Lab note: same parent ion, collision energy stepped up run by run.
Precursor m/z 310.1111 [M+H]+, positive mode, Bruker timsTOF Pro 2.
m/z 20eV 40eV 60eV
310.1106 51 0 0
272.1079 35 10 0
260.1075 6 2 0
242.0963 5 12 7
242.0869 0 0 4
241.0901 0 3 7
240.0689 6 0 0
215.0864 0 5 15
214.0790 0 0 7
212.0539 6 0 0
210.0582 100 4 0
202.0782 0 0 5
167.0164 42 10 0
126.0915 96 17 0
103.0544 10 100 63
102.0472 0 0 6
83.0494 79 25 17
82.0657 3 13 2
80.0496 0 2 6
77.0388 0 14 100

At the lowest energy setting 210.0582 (C10H12NO2S+) is the base peak; at the highest, 77.0388 (C6H5+) is.
Which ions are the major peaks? 210.0582 C10H12NO2S+, 167.0164 C8H7O2S+, 126.0915 C7H12NO+, 103.0544 C8H7+, 83.0494 C5H7O+, 82.0657 C5H8N+, 77.0388 C6H5+. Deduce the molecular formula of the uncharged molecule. C15H19NO4S. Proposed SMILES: c1cc(S(=O)(=O)N2CCOCC23CCOC3)ccc1C=C.
